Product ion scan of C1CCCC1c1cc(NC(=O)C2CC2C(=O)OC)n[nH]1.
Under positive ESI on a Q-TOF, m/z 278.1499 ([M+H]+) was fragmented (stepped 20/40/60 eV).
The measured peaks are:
152.119  18 [C8H14N3+]
190.135  21 [C11H16N3+]
192.114  12 [C10H14N3O+]
218.130  32 [C12H16N3O+]
228.114  13 [C13H14N3O+]
246.125  100 [C13H16N3O2+]
260.140  32 [C14H18N3O2+]
278.151  96 [C14H20N3O3+]
CCS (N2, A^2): 174.6
